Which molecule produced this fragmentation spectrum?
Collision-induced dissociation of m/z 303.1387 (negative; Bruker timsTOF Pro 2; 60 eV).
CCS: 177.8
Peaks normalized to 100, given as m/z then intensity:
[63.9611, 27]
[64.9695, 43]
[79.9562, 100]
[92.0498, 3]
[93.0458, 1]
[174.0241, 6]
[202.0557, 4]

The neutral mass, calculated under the [M-H]- assumption, is 303.1387 + 1.0073 = 304.1460 Da.
The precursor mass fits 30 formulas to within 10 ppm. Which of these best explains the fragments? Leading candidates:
C13H24N2O4S +1.0 ppm, 100%
C16H21ClN4 +1.7 ppm, 8%
C17H16N6 +7.7 ppm, 8%
C11H23F3N2O2S +9.0 ppm, 38%
C9H20N8O2S +9.8 ppm, 40%
C9H20N8O2S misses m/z 79.9562; C13H24N2O4S gets it as O3S-.
Fragment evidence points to C13H24N2O4S; deviation +1.0 ppm, 3 rings plus double bonds.
Product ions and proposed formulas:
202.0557 C8H12NO3S-, loss of C5H11NO
174.0241 C6H8NO3S-, loss of C7H15NO
79.9562 O3S-, loss of C13H23N2O
64.9695 HO2S-, loss of C13H22N2O2
63.9611 O2S-, loss of C13H23N2O2
Taken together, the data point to CN(C)S(=O)(=O)NC(C(=O)O)C(C1CCC1)C1CCC1 (C13H24N2O4S).
